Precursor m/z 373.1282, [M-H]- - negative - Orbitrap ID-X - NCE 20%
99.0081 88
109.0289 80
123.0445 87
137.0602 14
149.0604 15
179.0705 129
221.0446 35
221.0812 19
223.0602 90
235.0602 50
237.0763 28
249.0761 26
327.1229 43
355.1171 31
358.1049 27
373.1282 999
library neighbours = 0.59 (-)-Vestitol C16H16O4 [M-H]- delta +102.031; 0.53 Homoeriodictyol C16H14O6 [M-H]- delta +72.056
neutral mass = 374.1366
formula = C20H22O7
class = Tetrahydrofuran lignans
smiles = COc1cc(CC2COC(=O)C2(O)Cc2ccc(O)c(OC)c2)ccc1O
